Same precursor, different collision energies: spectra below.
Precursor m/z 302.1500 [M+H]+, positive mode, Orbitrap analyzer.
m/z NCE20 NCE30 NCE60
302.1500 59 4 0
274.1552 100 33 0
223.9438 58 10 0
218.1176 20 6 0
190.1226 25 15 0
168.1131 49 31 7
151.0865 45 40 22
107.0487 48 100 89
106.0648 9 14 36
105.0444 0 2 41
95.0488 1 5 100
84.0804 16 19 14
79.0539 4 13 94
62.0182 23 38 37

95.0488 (C6H7O+) becomes the base peak at high energy, while 274.1552 (C15H20N3O2+) holds that role at low energy.
1. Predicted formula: C16H19N3O3
2. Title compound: 1-[4-(5-AMINO-1,2-OXAZOL-3-YL)PIPERIDIN-1-YL]-2-PHENOXYETHAN-1-ONE
3. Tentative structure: Nc1cc(C2CCN(C(=O)COc3ccccc3)CC2)no1
